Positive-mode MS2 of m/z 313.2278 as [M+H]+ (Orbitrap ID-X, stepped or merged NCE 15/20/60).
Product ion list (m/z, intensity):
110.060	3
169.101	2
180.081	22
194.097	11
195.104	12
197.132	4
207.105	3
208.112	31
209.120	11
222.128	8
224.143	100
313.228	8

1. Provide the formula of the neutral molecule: C20H28N2O
2. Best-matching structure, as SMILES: c1ccc(CC)c(C(OCCN(C)C)c2ccncc2)c1CC
